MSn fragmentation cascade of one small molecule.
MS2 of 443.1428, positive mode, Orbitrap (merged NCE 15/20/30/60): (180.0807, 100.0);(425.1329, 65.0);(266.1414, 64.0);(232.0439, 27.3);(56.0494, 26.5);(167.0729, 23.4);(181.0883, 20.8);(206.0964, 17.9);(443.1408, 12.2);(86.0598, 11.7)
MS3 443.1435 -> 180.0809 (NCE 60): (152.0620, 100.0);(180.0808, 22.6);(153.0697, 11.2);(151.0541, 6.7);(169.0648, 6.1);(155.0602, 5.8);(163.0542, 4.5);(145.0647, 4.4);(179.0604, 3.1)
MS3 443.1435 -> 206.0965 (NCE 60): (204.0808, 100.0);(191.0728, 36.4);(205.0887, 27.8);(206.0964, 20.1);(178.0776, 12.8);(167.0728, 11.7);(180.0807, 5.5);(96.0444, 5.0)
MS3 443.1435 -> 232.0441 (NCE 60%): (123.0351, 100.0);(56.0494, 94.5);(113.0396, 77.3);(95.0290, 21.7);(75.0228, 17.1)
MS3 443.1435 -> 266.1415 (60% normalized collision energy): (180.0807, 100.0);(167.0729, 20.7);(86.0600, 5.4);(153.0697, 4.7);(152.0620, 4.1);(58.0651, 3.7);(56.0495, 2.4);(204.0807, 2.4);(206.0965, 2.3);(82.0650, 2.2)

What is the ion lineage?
C23H24FN2O4S+ -(C10H14FNO4S)-> C13H10N+
C23H24FN2O4S+ -(C8H12FNO4S)-> C15H12N+
C23H24FN2O4S+ -(C14H13NO)-> C9H11FNO3S+
{"adduct": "[M+H]+", "formula": "C23H23FN2O4S", "smiles": "O=S(=O)(c1ccc(F)cc1)N(CCO)CC(O)Cn1c2ccccc2c2ccccc21"}
